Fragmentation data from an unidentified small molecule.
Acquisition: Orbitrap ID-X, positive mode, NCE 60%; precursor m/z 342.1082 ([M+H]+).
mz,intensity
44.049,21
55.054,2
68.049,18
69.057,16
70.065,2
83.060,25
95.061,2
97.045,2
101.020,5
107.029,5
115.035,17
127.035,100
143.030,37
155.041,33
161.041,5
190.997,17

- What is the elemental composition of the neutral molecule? C15H17F2N3O2S
- Connectivity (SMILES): Cc1cnn(C2CCN(S(=O)(=O)c3cc(F)c(C)cc3F)C2)c1
- Compound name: 1-[1-(2,5-difluoro-4-methylbenzenesulfonyl)pyrrolidin-3-yl]-4-methyl-1H-pyrazole
